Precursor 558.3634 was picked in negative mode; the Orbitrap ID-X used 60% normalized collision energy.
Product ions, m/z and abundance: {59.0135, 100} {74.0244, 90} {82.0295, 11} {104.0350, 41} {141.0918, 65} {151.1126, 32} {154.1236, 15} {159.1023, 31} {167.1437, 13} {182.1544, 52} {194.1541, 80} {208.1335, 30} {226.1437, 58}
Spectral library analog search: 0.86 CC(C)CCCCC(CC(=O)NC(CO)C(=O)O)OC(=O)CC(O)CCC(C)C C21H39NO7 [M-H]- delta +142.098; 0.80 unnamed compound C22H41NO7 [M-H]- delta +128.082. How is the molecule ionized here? [M-H]-. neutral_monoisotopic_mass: 559.3720. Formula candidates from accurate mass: C29H53NO9 (-2.4 ppm), C23H52ClF2N9S (-2.9 ppm), C30H57NO4S2 (-4.0 ppm), C28H51F2N5O2S (-4.4 ppm); 60 CHNOPSFCl formulas within 5 ppm. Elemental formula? C29H53NO9. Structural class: Organic acids and derivatives > Carboxylic acids and derivatives > Amino acids, peptides, and analogues. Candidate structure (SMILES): CC(C)CCCCC(CC(=O)NC(CO)C(=O)O)OC(=O)CC(CCC(C)C)OC(=O)CC(O)CCC(C)C.
